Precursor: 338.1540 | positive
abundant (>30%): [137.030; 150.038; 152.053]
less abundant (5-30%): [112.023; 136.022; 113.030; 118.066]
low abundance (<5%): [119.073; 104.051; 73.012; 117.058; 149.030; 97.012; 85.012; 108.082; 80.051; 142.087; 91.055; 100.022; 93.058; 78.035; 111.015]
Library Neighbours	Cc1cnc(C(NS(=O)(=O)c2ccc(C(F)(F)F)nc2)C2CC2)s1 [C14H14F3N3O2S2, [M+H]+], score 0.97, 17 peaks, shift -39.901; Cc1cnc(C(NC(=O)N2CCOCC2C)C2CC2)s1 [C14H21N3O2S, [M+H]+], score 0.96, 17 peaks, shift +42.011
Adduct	[M+H]+
Formula	C16H23N3O3S
Smiles	C1CCC(C(=O)NC(c2ncc(C)s2)C2CC2)CN1C(=O)OC
Instrument	Bruker timsTOF Pro 2
Collision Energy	60 eV
Ccs	174.9
